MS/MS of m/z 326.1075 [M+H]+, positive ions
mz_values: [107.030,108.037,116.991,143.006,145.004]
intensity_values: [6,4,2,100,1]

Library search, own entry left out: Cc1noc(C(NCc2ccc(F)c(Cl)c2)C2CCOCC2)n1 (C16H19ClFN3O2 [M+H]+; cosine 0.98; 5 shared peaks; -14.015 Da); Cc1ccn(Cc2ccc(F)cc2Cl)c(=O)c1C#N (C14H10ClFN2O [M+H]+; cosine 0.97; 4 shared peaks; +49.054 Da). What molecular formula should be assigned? C15H17ClFN3O2. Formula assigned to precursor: C15H18ClFN3O2+. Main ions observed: 143.006 C7H5ClF+, 108.037 C7H5F+, 107.030 C7H4F+. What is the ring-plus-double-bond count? 8. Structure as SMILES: COC1CC(c2nc(C)no2)N(Cc2c(F)cccc2Cl)C1. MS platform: Bruker timsTOF Pro 2. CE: 60 eV. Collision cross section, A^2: 164.7.
